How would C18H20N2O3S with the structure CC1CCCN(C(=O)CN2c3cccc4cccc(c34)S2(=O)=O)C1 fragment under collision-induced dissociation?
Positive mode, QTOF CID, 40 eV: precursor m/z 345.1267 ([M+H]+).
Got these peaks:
Major, 30-100% | 218.028, 154.066
Moderate, 5-30% | 127.055, 173.030, 220.025
Minor, 0-5% | 126.092, 172.022, 112.113, 170.061, 100.113, 201.025
CCS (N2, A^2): 177.9
